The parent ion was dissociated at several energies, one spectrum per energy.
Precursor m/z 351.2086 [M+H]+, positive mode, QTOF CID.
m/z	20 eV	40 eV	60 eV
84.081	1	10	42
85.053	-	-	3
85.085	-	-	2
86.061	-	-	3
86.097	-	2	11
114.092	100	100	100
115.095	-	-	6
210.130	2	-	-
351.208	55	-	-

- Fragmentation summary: 114.092 C6H12NO+; 86.097 C5H12N+; 84.081 C5H10N+
- What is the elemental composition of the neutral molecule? C19H27FN2O3
- Molecular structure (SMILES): CCN1CCOCC1C(=O)N1CCC(O)(Cc2cccc(F)c2)CC1
